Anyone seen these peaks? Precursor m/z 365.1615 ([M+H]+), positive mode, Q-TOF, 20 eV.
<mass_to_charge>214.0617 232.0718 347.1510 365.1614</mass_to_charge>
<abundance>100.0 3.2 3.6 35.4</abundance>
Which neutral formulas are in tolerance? C15H23F3N4OS (-0.7 ppm), C20H20N4O3 (+1.9 ppm), C12H24F4N4O2S (-3.8 ppm), C14H22F2N4O5 (-4.4 ppm), C15H28F4OS2 (+6.7 ppm); 84 CHNOPSFCl formulas within 10 ppm. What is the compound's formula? C20H20N4O3. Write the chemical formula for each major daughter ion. 347.1510 C20H19N4O2+; 214.0617 C11H8N3O2+. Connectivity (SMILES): CCOc1ccc(NC(=O)c2cc(C(N)=O)n(-c3ccccc3)n2)c(C)c1.
